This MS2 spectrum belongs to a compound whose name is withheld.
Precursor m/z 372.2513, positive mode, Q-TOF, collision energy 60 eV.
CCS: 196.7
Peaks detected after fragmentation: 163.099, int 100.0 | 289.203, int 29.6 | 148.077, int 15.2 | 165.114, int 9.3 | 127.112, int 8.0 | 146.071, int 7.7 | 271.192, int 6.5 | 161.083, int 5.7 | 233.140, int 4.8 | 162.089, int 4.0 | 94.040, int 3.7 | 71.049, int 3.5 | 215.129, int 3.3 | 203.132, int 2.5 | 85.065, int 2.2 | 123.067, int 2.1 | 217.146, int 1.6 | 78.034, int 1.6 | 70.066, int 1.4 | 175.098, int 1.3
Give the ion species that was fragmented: [M+H]+. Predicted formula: C19H29N7O. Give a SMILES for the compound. CC(C)C1OCCCC1Nc1ccnc(N2CCCC2c2nncn2C)n1.
